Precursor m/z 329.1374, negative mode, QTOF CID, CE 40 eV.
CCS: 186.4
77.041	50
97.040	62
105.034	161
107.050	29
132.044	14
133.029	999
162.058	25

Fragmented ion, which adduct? [M-H]-
Candidate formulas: C15H18N6O3 (+1.9 ppm), C13H15FN10 (-5.6 ppm), C15H21ClF2N4 (+7.3 ppm), C13H17F3N6O (+9.3 ppm); 55 CHNOPSFCl formulas within 10 ppm
Which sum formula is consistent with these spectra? C15H18N6O3
Assign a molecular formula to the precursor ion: C15H17N6O3-
What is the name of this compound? 1-[4-(2-methoxybenzoyl)piperazin-1-yl]-2-(1H-1,2,3,4-tetrazol-1-yl)ethan-1-one
Identify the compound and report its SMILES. c1(OC)ccccc1C(=O)N1CCN(C(=O)Cn2cnnn2)CC1
